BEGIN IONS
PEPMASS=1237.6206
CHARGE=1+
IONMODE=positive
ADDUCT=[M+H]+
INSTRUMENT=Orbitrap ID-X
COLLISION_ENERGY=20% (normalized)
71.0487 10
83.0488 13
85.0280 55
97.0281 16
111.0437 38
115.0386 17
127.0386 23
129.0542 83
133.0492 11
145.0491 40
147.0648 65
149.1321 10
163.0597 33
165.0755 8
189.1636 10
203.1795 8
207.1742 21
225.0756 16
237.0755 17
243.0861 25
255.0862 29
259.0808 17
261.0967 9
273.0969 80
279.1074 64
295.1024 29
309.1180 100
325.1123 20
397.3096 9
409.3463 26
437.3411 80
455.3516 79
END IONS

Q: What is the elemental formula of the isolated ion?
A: C59H97O27+
Q: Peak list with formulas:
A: 309.1180 C12H21O9+; 279.1074 C11H19O8+; 273.0969 C12H17O7+; 147.0648 C6H11O4+; 129.0542 C6H9O3+
Q: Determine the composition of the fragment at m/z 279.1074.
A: C11H19O8+
Q: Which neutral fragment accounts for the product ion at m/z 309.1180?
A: C47H76O18
Q: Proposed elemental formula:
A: C59H96O27
Q: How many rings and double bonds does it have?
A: 12
Q: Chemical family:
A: Lipids and lipid-like molecules / Prenol lipids
Q: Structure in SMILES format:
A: C1CC2(C)C(CC=C3C4CC(C)(C)CCC4(C(=O)OC4OC(COC5OC(CO)C(O)C(O)C5O)C(O)C(O)C4O)CCC32C)C2(C)CCC(OC3OCC(O)C(O)C3OC3OC(C)C(O)C(OC4OC(CO)C(O)C(O)C4O)C3O)C(C)(CO)C12
Q: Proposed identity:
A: Macranthoidin A
